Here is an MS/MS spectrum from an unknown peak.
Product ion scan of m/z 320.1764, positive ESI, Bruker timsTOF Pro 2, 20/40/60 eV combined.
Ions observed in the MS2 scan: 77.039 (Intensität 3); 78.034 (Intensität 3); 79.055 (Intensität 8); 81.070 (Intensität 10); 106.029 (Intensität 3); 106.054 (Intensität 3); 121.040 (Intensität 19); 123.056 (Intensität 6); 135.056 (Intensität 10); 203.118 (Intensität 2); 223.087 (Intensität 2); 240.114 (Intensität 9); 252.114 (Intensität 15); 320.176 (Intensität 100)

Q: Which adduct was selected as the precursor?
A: [M+H]+
Q: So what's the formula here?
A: C20H21N3O
Q: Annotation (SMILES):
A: c1(N2CC3CCC2C3)ccc(C(=O)N2CCc3ccccc32)cn1
